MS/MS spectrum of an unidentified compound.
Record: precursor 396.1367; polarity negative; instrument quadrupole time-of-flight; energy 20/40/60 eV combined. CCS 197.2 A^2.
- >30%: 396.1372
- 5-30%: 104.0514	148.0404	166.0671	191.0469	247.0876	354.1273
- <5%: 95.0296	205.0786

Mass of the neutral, [M-H]- basis: 396.1367 + 1.0073 = 397.1440 Da
Formula: C21H20FN3O4, +0.5 ppm, RDBE 13 (one of 128 candidates at 10 ppm).
Explaining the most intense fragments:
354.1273 C19H17FN3O3-, loss of ketene (C2H2O)
247.0876 C16H11N2O-, loss of C5H8FNO3
205.0786 C11H10FN2O-, loss of C10H9NO3
166.0671 C9H9FNO-, loss of C12H10N2O3
148.0404 C8H6NO2-, loss of C13H13FN2O2
Bond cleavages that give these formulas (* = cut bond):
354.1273 *N1CCC(NC(=O)c2cccc3c2oc(=O)n3C)c2ccc(F)cc2C1
166.0671 *c1ccc(F)cc1CN(*)C(C)=O
148.0404 *c1cccc2c1oc(=O)n2C
Formula C21H20FN3O4 - structure CC(=O)N1CCC(NC(=O)c2cccc3c2oc(=O)n3C)c2ccc(F)cc2C1.
The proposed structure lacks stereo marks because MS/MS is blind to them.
